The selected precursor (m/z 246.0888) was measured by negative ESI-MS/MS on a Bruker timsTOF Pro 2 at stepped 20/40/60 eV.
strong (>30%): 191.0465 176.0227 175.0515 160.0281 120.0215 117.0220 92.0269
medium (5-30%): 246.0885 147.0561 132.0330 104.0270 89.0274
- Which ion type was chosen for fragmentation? [M-H]-
- What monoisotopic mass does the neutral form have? 247.0957
- Precursor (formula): C12H12N3O3-
- Which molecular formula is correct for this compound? C12H13N3O3
- 2D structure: CCc1nonc1NC(=O)c1ccc(OC)cc1
- Which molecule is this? N-(4-ethyl-1,2,5-oxadiazol-3-yl)-4-methoxybenzamide
